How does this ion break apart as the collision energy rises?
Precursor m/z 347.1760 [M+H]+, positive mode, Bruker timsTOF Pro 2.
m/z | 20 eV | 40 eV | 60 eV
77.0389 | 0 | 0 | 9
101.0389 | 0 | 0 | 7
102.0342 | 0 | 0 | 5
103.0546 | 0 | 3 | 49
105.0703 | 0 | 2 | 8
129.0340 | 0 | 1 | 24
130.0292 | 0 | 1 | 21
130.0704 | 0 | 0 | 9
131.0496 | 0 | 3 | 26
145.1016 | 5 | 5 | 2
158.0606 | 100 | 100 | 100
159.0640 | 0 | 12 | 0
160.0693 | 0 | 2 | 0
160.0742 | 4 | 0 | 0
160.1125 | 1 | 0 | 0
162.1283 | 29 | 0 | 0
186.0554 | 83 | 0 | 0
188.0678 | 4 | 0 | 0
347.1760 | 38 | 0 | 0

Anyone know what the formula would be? C22H22N2O2. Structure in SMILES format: C=C1c2ccccc2C(=O)N1CC(=O)N1CCCC1c1cccc(C)c1.
